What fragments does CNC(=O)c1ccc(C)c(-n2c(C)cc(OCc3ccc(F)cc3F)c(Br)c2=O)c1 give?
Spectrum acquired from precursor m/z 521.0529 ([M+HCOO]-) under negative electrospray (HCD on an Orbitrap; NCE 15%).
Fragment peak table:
(44.9978 999)
(475.0463 451) C22H18BrF2N2O3-
(455.0399 430) C22H17BrFN2O3-
(78.9184 161) Br-
(521.0512 104)
(349.0182 71) C15H14BrN2O3-
(348.0097 45)
(474.9723 32)
